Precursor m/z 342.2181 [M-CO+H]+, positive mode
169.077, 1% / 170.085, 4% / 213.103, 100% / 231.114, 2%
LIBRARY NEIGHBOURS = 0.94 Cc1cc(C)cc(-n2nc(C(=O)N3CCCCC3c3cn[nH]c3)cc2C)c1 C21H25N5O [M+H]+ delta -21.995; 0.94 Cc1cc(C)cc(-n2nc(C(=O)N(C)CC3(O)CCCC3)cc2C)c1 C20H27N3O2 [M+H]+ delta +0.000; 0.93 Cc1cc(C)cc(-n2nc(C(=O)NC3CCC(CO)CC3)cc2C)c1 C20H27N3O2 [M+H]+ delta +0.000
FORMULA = C21H27N3O3
GROUPS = amide, methoxy, benzene ring, piperidine
SMILES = COc1ccccc1-c1nc(C2CCN(C(=O)CCCC3CC3)CC2)no1
INSTRUMENT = Bruker timsTOF Pro 2
COLLISION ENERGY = 40 eV
CCS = 192.0
